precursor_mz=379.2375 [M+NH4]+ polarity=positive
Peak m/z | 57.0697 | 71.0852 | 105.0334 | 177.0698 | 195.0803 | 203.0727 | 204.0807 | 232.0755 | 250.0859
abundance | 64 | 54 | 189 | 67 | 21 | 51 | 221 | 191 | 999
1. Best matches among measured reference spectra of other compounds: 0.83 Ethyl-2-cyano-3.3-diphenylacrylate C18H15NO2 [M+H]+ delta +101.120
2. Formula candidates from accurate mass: C19H28ClN5 (+1.0 ppm), C24H27NO2 (-1.4 ppm), C17H27N7S (-3.3 ppm), C17H32FN3S2 (+4.2 ppm); 18 CHNOPSFCl formulas within 5 ppm
3. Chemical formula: C24H27NO2
4. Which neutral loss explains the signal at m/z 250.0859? C8H19N
5. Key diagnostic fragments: 57.0697 = butyl cation
6. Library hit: Octocrylene
7. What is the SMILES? CCCCC(CC)COC(=O)C(C#N)=C(c1ccccc1)c1ccccc1
8. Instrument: Orbitrap ID-X
9. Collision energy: merged NCE 15/20/60
